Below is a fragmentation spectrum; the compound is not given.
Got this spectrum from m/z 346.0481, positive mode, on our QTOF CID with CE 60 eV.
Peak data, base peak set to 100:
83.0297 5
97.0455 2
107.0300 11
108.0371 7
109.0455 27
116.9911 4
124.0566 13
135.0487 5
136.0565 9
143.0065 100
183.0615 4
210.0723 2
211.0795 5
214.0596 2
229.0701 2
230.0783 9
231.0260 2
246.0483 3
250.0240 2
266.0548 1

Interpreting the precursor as [M+H]+ gives M = 346.0481 - 1.0073, i.e. 345.0408 Da.
formula_candidates=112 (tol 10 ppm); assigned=C15H14ClF2NO2S; error=+1.9 ppm; rdbe=8
Taking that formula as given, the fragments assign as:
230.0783 C14H10F2N+, loss of CH5ClO2S
108.0371 C7H5F+, loss of C8H10ClFNO2S
Annotated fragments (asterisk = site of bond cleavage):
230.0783 *Cc1cc(F)ccc1NCc1cc(*)ccc1F
These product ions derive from S(C)(=O)(=O)Cc1cc(F)ccc1NCc1cc(Cl)ccc1F, molecular formula C15H14ClF2NO2S.
